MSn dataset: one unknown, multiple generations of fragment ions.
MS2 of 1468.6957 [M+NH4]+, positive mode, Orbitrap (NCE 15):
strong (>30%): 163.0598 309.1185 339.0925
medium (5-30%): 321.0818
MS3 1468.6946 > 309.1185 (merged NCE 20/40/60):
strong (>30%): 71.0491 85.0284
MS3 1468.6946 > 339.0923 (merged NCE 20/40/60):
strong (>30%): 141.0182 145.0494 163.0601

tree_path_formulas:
C68H110NO33+ -(C56H89NO24)-> C12H21O9+
- Provide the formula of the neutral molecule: C68H106O33
- What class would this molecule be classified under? Terpene glycosides
- Enter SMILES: CC=C(C)C(=O)OC1C(OC(C)=O)C23C(O)OC4(CCC5C6(C)CCC(OC7OC(C(=O)O)C(O)C(OC8OC(CO)C(O)C(O)C8OC8OC(C)C(O)C(O)C8OC8OCC(O)C(O)C8O)C7OC7OC(CO)C(O)C(O)C7O)C(C)(C)C6CCC5(C)C4(C)CC2OC(C)=O)C3CC1(C)C
